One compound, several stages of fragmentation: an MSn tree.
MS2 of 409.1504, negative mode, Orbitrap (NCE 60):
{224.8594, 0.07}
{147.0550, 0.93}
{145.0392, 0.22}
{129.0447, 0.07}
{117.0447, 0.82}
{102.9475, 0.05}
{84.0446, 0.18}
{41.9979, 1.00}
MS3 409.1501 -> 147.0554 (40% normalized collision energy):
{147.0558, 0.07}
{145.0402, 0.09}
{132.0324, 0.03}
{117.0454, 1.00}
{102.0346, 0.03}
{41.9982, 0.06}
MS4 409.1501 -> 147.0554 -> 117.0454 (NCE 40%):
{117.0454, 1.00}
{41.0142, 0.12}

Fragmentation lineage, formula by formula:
C21H21N4O5- -(C13H14N2O4)-> C8H7N2O- -(CH2O)-> C7H5N2-
Q: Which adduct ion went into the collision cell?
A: [M-H]-
Q: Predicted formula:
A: C21H22N4O5
Q: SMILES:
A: O=C(CCCNC(=O)N1CC(=O)Nc2ccccc21)NCc1ccc2c(c1)OCO2
